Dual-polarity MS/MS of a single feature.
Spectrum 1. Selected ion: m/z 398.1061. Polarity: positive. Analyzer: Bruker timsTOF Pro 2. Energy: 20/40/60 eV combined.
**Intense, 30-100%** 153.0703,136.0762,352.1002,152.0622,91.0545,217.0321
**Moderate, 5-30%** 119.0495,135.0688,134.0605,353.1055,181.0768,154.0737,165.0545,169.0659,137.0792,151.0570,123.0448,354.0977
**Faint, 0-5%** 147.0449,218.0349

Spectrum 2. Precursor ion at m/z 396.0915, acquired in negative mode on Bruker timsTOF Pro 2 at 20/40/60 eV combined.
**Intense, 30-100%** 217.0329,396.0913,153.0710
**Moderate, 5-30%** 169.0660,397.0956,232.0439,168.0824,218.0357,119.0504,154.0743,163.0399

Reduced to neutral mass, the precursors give 397.0988 from 398.1061 as [M+H]+; 397.0988 from 396.0915 as [M-H]-.
FORMULA	C21H19NO5S
FRAGMENTS	from the [M+H]+ precursor, 352.1002 C20H18NO3S+, 153.0703 C12H9+, 152.0622 C12H8+, 136.0762 C8H10NO+, 91.0545 C7H7+
NAME	(2R)-2-{[1,1'-biphenyl]-4-sulfonamido}-3-(4-hydroxyphenyl)propanoic acid
SMILES	O=C(O)C(Cc1ccc(O)cc1)NS(=O)(=O)c1ccc(-c2ccccc2)cc1
